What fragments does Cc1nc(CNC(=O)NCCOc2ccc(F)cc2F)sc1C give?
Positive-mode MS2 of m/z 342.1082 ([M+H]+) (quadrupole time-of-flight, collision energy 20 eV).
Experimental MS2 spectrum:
**DOMINANT** 126.0377	143.0643	169.0435
**INTERMEDIATE** 174.0732	342.1093
Collision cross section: 175.5
